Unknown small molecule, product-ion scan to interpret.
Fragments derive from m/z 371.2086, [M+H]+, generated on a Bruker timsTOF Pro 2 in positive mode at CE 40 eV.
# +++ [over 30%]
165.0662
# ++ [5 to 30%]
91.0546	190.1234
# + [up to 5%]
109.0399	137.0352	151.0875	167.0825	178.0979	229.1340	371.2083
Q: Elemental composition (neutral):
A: C20H26N4O3
Q: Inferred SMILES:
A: Cc1c(C(=O)NCC2CN(Cc3ccccc3)CCO2)nn2c1OCCC2
